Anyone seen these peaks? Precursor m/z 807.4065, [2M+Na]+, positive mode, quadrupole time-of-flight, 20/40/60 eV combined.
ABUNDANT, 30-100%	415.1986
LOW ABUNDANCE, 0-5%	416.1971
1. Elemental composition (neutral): C24H28N2O3
